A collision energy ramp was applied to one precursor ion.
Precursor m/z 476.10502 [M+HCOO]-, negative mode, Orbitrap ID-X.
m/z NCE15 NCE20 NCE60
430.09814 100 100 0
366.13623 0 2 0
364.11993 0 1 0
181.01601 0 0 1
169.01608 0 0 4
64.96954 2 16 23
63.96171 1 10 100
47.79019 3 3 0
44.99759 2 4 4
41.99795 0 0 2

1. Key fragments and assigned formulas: 430.09814 C21H21ClN3O3S-
2. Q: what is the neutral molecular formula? C21H22ClN3O3S
3. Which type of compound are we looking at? Benzene and substituted derivatives / Sulfanilides
4. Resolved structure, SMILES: O=C(NCCc1c[nH]c2ccccc12)c1ccc(Cl)c(N2CCCCS2(=O)=O)c1
